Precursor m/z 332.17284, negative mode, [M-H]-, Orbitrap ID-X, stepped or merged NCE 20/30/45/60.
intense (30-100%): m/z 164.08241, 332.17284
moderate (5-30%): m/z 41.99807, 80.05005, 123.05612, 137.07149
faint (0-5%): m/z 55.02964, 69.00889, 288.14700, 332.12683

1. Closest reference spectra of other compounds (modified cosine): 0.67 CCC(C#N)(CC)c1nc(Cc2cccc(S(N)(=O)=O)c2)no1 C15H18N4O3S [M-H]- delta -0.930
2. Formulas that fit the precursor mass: C16H23N5O3 (+0.1 ppm), C11H24ClN9O (+2.6 ppm), C11H23F4N5O2 (+4.0 ppm); 13 CHNOPSFCl formulas within 5 ppm
3. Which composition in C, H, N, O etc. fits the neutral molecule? C16H23N5O3
4. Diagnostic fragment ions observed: 41.99807 = cyanate
5. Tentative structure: CC1=NNC(=O)C1CCNC(=O)c1nn(C)c2c1CC(C)OC2C
